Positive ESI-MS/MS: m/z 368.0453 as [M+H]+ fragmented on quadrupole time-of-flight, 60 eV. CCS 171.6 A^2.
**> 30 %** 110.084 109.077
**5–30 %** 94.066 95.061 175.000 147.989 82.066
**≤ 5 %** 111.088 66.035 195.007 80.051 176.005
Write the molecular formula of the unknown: C13H13ClF3N3O2S. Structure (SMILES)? Cc1nn(C)c(C)c1S(=O)(=O)Nc1ccc(Cl)cc1C(F)(F)F.
